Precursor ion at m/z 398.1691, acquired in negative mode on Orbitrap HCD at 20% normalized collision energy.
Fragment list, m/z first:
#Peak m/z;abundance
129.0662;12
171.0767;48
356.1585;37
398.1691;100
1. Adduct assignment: [M-H]-
2. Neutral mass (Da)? 399.1770
3. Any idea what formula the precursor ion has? C19H23F3N3O3-
4. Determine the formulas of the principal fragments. 356.1585 C17H21F3N3O2-; 171.0767 C7H11N2O3-
5. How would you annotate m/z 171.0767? C7H11N2O3-
6. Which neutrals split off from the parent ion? C2H2O (ketene) to 356.1585
7. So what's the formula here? C19H24F3N3O3
8. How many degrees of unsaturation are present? 8
9. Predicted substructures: amide; alcohol; tertiary amine; benzene ring; pyrrolidine; trifluoromethyl
10. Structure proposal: C1C(O)CC(C(=O)NC2CN(CC(F)(F)F)CC2c2ccccc2)N1C(C)=O
